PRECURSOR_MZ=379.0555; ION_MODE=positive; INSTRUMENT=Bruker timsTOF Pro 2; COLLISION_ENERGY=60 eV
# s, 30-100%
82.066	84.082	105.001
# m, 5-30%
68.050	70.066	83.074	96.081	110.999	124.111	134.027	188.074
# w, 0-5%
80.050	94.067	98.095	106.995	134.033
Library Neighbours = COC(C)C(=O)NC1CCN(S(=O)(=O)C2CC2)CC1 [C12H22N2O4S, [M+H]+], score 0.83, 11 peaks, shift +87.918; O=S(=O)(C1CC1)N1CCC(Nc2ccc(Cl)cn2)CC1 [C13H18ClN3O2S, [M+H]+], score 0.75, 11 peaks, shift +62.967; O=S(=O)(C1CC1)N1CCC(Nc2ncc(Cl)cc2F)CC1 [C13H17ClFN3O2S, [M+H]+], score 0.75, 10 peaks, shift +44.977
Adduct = [M+H]+
Neutral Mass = 378.0475
Formula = C14H19ClN2O4S2
Rdbe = 6
Smiles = O=S(=O)(NC1CCCN(S(=O)(=O)C2CC2)C1)c1ccccc1Cl
